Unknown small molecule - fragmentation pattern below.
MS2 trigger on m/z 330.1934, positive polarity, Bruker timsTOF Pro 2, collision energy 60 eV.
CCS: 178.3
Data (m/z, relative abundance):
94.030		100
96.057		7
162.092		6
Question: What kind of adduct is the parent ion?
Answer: [M+H]+
Question: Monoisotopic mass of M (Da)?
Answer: 329.1852
Question: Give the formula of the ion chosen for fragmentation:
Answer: C17H24N5O2+
Question: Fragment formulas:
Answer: 162.092 C10H12NO+, 96.057 C4H6N3+, 94.030 C5H4NO+
Question: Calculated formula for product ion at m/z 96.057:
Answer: C4H6N3+
Question: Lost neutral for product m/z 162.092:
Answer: C7H12N4O
Question: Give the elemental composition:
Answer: C17H23N5O2
Question: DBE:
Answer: 9
Question: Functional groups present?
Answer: amide; methoxy; pyrrolidine
Question: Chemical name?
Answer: 5-[(2S,4R)-1-(1-cyclopentyl-1H-pyrrole-2-carbonyl)-4-methoxypyrrolidin-2-yl]-1H-1,2,4-triazole
Question: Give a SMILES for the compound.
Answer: COC1CC(c2ncn[nH]2)N(C(=O)c2cccn2C2CCCC2)C1
